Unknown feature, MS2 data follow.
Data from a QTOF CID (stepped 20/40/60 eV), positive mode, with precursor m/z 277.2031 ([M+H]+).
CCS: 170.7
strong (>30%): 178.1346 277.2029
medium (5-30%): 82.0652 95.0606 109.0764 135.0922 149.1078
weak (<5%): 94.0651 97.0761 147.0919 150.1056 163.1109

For [M+H]+ the neutral molecule weighs 277.2031 - 1.0073 = 276.1958.
For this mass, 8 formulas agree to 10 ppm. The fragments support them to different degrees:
C12H25FN4O2 -1.2 ppm, 9%
C15H24N4O +2.9 ppm, 98%
C8H21FN10 +8.5 ppm, 86%
The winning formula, C15H24N4O, shows a +2.9 ppm deviation and RDBE 6.
Assign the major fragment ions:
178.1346 C10H16N3+, loss of C5H9NO
135.0922 C8H11N2+, loss of C7H14N2O
109.0764 C6H9N2+, loss of C9H16N2O
95.0606 C5H7N2+, loss of C10H18N2O
82.0652 C5H8N+, loss of C10H17N3O
Name: N-(cyclopropylmethyl)-2-[3-(5-methyl-1H-pyrazol-3-yl)piperidin-1-yl]acetamide; Formula: C15H24N4O; SMILES: Cc1cc(C2CCCN(CC(=O)NCC3CC3)C2)n[nH]1
